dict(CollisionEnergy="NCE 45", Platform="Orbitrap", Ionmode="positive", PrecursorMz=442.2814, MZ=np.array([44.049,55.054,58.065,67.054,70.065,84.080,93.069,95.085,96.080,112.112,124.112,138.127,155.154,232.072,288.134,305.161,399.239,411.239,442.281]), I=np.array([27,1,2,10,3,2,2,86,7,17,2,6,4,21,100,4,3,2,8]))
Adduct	[M+H]+
Candidate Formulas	C24H35N5O3 (+0.3 ppm), C21H44FNO3S2 (-1.2 ppm), C17H41ClN7O2P (-1.5 ppm); 30 CHNOPSFCl formulas within 5 ppm
Formula	C24H35N5O3
Precursor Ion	C24H36N5O3+
Smiles	CC(C)Cn1c(=O)[nH]c(=O)c2c(C(=O)N3CCCC34CCN(C)CC4)cc(C(C)C)nc21
